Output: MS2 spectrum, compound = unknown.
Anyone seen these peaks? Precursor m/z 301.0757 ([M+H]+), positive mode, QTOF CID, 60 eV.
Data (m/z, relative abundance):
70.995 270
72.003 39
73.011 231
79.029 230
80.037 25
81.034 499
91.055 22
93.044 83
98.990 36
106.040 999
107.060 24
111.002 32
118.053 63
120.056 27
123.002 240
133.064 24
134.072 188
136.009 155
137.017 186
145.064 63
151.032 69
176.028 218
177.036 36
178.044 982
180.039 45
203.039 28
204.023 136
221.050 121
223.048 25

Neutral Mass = 300.0681
Precursor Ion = C14H13N4O2S+
Fragments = 204.023 C9H6N3OS+; 178.044 C8H8N3S+; 176.028 C8H6N3S+; 137.017 C6H5N2S+; 136.009 C6H4N2S+; 123.002 C5H3N2S+; 81.034 C5H5O+; 79.029 C4H3N2+
Formula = C14H12N4O2S
Rdbe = 11
Groups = amide, furan, thiazole, pyrimidine
Smiles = o1cccc1CNC(=O)c1sc(-c2ncccn2)nc1C
Name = N-[(furan-2-yl)methyl]-4-methyl-2-(pyrimidin-2-yl)-1,3-thiazole-5-carboxamide
